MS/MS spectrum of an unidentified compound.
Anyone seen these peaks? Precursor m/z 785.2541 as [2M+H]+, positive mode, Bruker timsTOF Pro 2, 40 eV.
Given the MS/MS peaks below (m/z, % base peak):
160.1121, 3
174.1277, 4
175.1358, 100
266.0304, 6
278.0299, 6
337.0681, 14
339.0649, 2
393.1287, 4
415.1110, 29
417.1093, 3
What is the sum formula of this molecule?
C19H24N2O3S2
Which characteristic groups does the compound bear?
amide, aniline nitrogen, sulfonamide, benzene ring, thiophene
Write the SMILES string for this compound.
CC(=O)NCc1ccc(S(=O)(=O)N2CCc3cc(C(C)(C)C)ccc32)s1
